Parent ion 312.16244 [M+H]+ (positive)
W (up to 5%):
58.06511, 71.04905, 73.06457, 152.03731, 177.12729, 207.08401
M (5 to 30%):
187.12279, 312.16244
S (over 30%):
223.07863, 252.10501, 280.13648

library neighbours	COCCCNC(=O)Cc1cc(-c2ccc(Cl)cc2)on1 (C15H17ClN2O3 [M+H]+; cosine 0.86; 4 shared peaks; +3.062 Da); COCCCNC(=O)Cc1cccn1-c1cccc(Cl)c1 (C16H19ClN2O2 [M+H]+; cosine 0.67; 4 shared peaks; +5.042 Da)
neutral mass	311.1555
formula	C16H25NO3S
neutral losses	CH4O (methanol) to 280.13648
smiles	COCCCNS(=O)(=O)c1ccc(C2CCCCC2)cc1
name	4-cyclohexyl-N-(3-methoxypropyl)benzenesulfonamide
instrument	Orbitrap ID-X
collision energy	NCE 20
